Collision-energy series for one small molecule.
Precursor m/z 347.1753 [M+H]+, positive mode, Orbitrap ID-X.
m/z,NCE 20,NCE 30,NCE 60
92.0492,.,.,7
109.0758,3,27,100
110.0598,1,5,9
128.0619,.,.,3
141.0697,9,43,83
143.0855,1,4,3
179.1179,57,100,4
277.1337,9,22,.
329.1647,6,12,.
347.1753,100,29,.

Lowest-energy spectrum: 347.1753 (C22H23N2O2+) on top. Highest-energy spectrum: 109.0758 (C6H9N2+) on top.
What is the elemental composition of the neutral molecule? C22H22N2O2
Structure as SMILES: CC(C)C(=O)Nc1cccc(NC(=O)Cc2cccc3ccccc23)c1
